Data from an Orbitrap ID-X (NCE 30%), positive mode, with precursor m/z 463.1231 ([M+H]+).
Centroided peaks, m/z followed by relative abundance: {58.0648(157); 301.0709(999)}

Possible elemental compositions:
C35H14N2 (+0.3 ppm), C21H23ClF4N2OS (+0.5 ppm), C22H22O11 (-0.8 ppm), C15H19FN6O10 (+2.5 ppm), C25H20FN2O4P (+2.9 ppm); 185 CHNOPSFCl formulas within 5 ppm
Provide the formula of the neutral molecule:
C22H22O11
Which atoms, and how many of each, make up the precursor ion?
C22H23O11+
Annotated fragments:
301.0709 C16H13O6+
Biosynthetic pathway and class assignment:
Shikimates and Phenylpropanoids / Flavonoids / Flavones
Compound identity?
Homoplantaginin
Propose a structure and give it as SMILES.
OC1C(CO)OC(Oc2cc3oc(-c4ccc(O)cc4)cc(=O)c3c(O)c2OC)C(O)C1O
